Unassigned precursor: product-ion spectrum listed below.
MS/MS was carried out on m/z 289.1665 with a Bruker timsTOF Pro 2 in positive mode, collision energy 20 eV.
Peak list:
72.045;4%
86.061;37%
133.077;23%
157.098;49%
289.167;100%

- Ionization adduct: [M+H]+
- Based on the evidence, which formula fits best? C15H20N4O2
- Structure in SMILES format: Cc1nc2ccccc2n1CCNC(=O)C1CC(O)CN1
